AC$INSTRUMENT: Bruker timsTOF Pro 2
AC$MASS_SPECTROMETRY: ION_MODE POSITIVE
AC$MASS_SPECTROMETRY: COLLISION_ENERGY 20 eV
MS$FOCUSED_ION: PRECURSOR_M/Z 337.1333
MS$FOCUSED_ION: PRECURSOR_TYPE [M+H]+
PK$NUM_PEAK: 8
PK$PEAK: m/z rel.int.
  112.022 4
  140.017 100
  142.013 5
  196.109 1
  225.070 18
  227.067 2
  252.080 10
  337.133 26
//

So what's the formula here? C15H20N4O3S. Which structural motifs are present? amide; morpholine; thiazole. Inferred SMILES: CCc1ncc(C(=O)N2CCOCC2c2nnc(C(C)C)o2)s1. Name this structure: 4-(2-ethyl-1,3-thiazole-5-carbonyl)-3-[5-(propan-2-yl)-1,3,4-oxadiazol-2-yl]morpholine.
